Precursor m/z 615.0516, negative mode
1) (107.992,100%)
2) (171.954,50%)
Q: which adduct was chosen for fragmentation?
[2M-H]-
Exact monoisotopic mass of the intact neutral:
308.0289
Which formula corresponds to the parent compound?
C13H12N2O3S2
Which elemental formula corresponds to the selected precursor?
C26H23N4O6S4-
In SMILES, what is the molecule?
CCN(c1ccc(O)cc1)S(=O)(=O)c1ccc(C#N)s1
MS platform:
Bruker timsTOF Pro 2
Collision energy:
40 eV
CCS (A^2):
237.0
